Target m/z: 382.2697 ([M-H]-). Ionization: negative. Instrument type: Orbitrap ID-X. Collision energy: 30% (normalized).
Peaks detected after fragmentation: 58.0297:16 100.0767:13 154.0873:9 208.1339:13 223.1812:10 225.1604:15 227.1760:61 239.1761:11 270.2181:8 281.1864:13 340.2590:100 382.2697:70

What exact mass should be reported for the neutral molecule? 383.2784
Formulas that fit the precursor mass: C19H40F2NO2P (+1.3 ppm), C15H38ClN7O2 (-1.5 ppm), C18H36F3N3O2 (+2.6 ppm), C18H39F2N3OS (-3.2 ppm), C20H37N3O4 (-3.7 ppm); 11 CHNOPSFCl formulas within 5 ppm
So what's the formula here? C20H37N3O4
Fragment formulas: 340.2590 C18H34N3O3-, 281.1864 C15H25N2O3-, 239.1761 C13H23N2O2-, 227.1760 C12H23N2O2-, 225.1604 C12H21N2O2-, 208.1339 C12H18NO2-, 100.0767 C5H10NO-, 58.0297 C2H4NO-
Observed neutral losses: C2H2O (ketene) to 340.2590
Title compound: Calpain inhibitor I
SMILES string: N(C(C)=O)C(CC(C)C)C(=O)NC(CC(C)C)C(=O)NC(C=O)CCCC
